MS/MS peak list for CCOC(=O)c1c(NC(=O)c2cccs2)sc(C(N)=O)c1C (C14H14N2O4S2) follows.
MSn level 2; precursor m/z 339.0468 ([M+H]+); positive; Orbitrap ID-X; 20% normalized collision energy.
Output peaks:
DOMINANT (30-100%): [110.9898 [C5H3OS+], 293.0049 [C12H9N2O3S2+], 339.0461 [C14H15N2O4S2+]]
INTERMEDIATE (5-30%): [212.0375 [C9H10NO3S+], 249.9990 [C11H8NO2S2+], 275.9781 [C12H6NO3S2+], 296.0410 [C13H14NO3S2+], 322.0199 [C14H12NO4S2+]]
